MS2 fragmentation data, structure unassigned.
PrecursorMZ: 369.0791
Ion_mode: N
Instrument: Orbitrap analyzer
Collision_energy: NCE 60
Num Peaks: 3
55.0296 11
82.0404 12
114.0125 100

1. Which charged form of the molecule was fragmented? [M+Cl]-
2. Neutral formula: C15H18N4O3S
3. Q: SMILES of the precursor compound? CC(C)OC(=O)c1cccc(NC(=O)CSc2nncn2C)c1
4. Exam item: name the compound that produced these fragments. isopropyl 3-({[(4-methyl-4H-1,2,4-triazol-3-yl)sulfanyl]acetyl}amino)benzoate
